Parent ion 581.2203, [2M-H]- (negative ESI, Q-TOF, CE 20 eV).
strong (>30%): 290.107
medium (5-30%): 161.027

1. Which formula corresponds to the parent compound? C12H21NO5S
2. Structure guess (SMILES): CC(C)CS(=O)(=O)CC(=O)N1CCCC(C(=O)O)C1
